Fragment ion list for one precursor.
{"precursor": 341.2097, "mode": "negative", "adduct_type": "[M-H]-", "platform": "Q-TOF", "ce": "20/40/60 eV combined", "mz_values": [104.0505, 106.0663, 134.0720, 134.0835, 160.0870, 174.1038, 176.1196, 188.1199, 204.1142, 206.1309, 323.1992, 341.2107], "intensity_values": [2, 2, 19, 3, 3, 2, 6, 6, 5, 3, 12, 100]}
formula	C18H26N6O
smiles	c12cc(NCC3CC(c4nnc(C(C)C)[nH]4)CC3O)nnc1CCC2
